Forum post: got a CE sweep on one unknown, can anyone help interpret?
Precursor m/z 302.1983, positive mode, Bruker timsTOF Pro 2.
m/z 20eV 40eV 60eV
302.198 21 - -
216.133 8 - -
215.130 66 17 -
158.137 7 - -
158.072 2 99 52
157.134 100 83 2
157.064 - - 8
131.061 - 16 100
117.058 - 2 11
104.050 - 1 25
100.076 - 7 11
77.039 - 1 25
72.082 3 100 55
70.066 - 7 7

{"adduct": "[M+H]+", "fragments": "215.130 C12H15N4+, 158.072 C9H8N3+, 157.134 C8H17N2O+, 100.076 C5H10NO+, 77.039 C6H5+, 72.082 C4H10N+", "formula": "C16H23N5O", "smiles": "CCN(CC(=O)NC(C)C)Cc1ncnn1-c1ccccc1"}
